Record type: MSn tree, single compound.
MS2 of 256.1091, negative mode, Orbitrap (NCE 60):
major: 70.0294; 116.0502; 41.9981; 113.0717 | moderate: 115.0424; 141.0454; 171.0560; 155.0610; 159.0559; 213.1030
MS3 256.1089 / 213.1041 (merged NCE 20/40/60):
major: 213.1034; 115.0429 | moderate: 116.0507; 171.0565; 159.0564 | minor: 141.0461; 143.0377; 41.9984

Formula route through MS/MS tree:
C14H14N3O2-, minus CHNO gives C13H13N2O-
Q: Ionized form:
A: [M-H]-
Q: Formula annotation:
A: C14H15N3O2
Q: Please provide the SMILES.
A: NC(=O)C1CCN(C(=O)c2ccc3[nH]ccc3c2)C1
